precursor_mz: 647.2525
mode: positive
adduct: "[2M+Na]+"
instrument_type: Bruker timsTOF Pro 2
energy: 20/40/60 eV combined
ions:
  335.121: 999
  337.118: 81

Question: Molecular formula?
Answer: C15H21FN2O2S
